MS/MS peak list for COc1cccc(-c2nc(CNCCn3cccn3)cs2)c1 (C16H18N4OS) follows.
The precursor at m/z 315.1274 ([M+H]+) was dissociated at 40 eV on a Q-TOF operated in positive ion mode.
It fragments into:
x 70.9953 h 10, x 134.0604 h 42, x 160.0767 h 2, x 177.0378 h 2, x 189.0252 h 2, x 204.0483 h 100 ion C11H10NOS+
